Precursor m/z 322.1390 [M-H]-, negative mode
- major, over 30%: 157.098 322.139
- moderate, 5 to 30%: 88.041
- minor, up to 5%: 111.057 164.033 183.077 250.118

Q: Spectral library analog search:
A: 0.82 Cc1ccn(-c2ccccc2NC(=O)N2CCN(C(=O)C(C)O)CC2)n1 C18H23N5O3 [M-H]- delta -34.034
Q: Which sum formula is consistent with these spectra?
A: C13H20F3N3O3
Q: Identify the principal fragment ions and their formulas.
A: 250.118 C10H15F3N3O-; 164.033 C6H5F3NO-; 157.098 C7H13N2O2-; 88.041 C3H6NO2-
Q: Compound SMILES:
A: CC(O)C(=O)N1CCN(C(=O)NC(C2CC2)C(F)(F)F)CC1
Q: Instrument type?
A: Bruker timsTOF Pro 2
Q: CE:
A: 20 eV
Q: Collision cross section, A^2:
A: 171.5
